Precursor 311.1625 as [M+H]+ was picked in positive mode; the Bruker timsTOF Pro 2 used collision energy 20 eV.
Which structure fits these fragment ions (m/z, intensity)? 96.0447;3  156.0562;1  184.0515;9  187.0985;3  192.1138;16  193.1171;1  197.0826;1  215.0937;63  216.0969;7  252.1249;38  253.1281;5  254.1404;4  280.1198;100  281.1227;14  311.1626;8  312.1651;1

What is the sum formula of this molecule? C16H18N6O. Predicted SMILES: Cc1c(C2C(Nc3ccc(C#N)cn3)CC(=O)N2C)cnn1C.
